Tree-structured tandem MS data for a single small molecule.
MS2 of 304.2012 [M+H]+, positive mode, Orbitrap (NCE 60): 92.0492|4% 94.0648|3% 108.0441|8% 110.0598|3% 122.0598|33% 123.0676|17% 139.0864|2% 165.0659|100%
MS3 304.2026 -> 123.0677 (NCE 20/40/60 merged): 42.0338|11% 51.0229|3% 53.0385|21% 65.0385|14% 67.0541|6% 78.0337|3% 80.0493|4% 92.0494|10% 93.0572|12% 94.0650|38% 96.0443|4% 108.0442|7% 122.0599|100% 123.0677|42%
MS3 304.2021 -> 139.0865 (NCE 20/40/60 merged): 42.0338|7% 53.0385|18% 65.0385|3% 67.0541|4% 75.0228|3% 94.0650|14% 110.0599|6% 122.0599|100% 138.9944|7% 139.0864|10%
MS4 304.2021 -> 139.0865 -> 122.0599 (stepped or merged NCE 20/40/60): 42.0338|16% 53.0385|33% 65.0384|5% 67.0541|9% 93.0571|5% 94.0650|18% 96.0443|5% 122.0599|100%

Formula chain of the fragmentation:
C17H26N3O2+ -(C10H17N2O)-> C7H9NO+
C17H26N3O2+ -(C10H15NO)-> C7H11N2O+ -(H3N)-> C7H8NO+
Which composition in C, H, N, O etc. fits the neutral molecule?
C17H25N3O2
Proposed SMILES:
COc1ccncc1CNC(=O)NC1CC1C1CCCCC1
